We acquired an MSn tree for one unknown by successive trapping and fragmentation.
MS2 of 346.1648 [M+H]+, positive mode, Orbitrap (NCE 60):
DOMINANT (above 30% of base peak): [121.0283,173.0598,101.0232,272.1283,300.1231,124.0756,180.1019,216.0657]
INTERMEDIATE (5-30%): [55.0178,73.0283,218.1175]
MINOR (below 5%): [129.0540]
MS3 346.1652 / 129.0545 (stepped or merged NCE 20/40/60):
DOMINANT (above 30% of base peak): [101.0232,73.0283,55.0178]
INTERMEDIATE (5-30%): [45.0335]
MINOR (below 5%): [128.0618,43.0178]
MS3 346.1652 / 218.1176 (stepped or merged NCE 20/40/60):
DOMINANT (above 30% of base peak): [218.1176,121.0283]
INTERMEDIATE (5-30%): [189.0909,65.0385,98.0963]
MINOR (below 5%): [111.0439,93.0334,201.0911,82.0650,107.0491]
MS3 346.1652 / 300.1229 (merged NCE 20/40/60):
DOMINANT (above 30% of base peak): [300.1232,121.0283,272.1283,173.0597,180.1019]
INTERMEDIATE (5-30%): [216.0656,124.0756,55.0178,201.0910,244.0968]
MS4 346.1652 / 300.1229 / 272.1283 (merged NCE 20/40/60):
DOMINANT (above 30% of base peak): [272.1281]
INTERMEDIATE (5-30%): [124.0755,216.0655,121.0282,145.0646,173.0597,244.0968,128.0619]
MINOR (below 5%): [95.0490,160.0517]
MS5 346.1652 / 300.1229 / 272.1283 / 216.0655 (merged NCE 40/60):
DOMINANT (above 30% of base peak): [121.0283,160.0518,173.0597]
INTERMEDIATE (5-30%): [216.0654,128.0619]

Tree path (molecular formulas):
C19H24NO5+, minus C13H15NO2 gives C6H9O3+
C19H24NO5+, minus C6H8O3 gives C13H16NO2+
C19H24NO5+, minus C2H6O gives C17H18NO4+, minus CO gives C16H18NO3+, minus C4H8 gives C12H10NO3+
1. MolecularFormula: C19H23NO5
2. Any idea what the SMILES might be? CCOC(=O)CCC(=O)N1CCC2(CC1)CC(=O)c1ccccc1O2
